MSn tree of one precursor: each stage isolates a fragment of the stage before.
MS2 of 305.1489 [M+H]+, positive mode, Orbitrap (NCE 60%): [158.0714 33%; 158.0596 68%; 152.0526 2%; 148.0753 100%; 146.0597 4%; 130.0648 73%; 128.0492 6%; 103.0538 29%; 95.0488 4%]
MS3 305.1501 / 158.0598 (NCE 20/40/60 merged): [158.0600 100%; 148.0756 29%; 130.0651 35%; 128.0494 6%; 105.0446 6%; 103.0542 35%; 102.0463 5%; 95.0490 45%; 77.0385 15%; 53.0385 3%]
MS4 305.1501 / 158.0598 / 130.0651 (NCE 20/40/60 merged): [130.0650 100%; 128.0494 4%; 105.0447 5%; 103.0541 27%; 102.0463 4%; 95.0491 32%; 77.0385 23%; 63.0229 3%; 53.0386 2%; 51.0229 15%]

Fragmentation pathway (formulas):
C16H21N2O4+, minus C6H13NO3 gives C10H8NO+, minus CO gives C9H8N+
- Suggest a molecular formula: C16H20N2O4
- Molecular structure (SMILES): COCC(C)(CC(=O)O)NC(=O)c1cccc2c1ccn2C
